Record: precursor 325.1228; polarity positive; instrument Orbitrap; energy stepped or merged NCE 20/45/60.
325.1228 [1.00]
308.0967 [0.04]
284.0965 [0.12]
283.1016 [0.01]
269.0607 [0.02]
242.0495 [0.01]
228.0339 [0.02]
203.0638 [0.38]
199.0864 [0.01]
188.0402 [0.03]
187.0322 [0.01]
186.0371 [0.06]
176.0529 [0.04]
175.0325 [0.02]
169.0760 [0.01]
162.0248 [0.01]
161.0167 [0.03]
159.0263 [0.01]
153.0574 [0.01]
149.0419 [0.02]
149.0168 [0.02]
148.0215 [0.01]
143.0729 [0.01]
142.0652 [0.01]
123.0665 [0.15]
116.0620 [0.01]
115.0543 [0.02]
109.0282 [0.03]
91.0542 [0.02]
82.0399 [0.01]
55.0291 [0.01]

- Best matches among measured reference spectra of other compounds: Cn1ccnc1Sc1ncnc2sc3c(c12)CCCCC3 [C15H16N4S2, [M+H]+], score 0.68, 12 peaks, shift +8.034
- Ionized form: [M+H]+
- Which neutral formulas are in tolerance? C16H16N6S (-0.6 ppm), C18H19F3S (-1.3 ppm), C9H19F3N2O7 (+3.4 ppm), C13H17FN6OS (-4.1 ppm), C11H20N2O9 (-4.2 ppm); 30 CHNOPSFCl formulas within 5 ppm
- Candidate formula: C16H16N6S
- Deduced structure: Cc1nn(-c2ncnc3sc4c(c23)CCCCC4)c(N)c1C#N
